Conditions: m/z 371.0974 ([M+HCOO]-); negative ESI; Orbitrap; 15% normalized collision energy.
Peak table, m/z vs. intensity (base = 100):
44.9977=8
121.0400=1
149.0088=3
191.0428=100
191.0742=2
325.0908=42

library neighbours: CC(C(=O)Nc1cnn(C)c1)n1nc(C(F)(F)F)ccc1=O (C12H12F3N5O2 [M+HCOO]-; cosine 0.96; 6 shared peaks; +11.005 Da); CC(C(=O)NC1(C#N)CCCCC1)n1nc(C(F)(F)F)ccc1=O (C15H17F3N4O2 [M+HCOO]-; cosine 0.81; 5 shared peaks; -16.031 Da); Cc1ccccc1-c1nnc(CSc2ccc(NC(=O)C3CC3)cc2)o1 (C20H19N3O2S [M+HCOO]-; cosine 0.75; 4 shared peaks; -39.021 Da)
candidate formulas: C14H13F3N4O2 (+0.4 ppm), C15H17F2N2O2P (-1.1 ppm), C10H15N8O3P (-3.9 ppm), C10H20FN4O3PS (+4.4 ppm); 33 CHNOPSFCl formulas within 5 ppm
formula: C14H13F3N4O2
smiles: CC(C(=O)NCc1ccncc1)n1nc(C(F)(F)F)ccc1=O
